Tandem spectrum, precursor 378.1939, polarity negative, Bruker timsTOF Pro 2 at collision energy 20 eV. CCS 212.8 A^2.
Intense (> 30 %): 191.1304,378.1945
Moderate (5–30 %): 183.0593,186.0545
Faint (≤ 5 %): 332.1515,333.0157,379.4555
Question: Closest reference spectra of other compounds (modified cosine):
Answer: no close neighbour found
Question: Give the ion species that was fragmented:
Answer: [M-H]-
Question: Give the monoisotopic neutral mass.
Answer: 379.2008
Question: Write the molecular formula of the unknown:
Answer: C21H25N5O2
Question: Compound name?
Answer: 1-[3-(5-cyclopropyl-1H-1,2,4-triazol-3-yl)piperidin-1-yl]-2-(5-methoxy-1H-indol-3-yl)ethan-1-one
Question: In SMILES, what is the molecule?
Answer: COc1ccc2[nH]cc(CC(=O)N3CCCC(c4n[nH]c(C5CC5)n4)C3)c2c1
